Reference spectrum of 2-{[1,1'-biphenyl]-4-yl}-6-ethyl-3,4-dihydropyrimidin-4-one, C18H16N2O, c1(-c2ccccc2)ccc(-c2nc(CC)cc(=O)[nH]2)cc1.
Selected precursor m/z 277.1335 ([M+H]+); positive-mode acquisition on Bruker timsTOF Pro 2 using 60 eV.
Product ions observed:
# mz | Rel. Int.
77.0388 | 3
98.0602 | 4
127.0547 | 5
151.0547 | 17
152.0626 | 100
180.0815 | 43
